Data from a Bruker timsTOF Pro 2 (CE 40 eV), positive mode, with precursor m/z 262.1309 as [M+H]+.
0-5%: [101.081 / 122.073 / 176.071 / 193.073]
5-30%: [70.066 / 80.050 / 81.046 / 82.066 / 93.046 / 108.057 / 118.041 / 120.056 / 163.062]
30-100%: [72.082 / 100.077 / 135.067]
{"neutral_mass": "261.1226", "precursor_ion": "C12H16N5O2+", "fragments": "135.067 C6H7N4+; 120.056 C6H6N3+; 118.041 C6H4N3+; 108.057 C5H6N3+; 100.077 C5H10NO+; 93.046 C5H5N2+; 82.066 C5H8N+; 72.082 C4H10N+", "formula": "C12H15N5O2", "rdbe": "8", "groups": "secondary amine; morpholine; pyrimidine", "smiles": "Cc1cncnc1-c1noc(C2CNCC(C)O2)n1", "name": "(2R,6R)-2-methyl-6-[3-(5-methylpyrimidin-4-yl)-1,2,4-oxadiazol-5-yl]morpholine"}
